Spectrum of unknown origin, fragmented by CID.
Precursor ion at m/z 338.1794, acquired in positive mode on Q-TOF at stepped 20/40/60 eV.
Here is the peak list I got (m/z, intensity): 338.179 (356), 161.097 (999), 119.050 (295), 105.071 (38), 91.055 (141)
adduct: [M+H]+
formula: C18H27NO3S
smiles: CCS(=O)(=O)C1CCN(Cc2cccc3c2OC(C)(C)C3)CC1
